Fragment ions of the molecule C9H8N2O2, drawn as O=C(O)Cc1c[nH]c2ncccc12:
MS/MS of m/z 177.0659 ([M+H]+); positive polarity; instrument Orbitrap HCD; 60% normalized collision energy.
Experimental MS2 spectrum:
m/z                Relative intensity assignment
--------------------------------------------------------
95.0487            0.02
96.0440            0.03
104.0490           0.22
118.0521           0.04               C7H6N2+
122.0596           0.04
131.0599           1.00               C8H7N2+
132.0677           0.07               C8H8N2+
